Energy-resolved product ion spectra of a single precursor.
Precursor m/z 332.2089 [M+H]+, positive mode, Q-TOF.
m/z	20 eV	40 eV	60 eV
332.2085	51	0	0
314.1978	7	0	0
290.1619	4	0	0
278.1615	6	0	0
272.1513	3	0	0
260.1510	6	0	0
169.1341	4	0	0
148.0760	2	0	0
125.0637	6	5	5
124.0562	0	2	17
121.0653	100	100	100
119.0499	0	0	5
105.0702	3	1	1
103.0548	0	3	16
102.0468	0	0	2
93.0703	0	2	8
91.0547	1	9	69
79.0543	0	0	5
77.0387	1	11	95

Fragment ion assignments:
121.0653 C8H9O+, 103.0548 C8H7+, 91.0547 C7H7+, 77.0387 C6H5+
Predicted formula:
C17H25N5O2
Best-matching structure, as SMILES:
OCc1cccc(Cn2nnnc2N2CC(CC)OC(CC)C2)c1
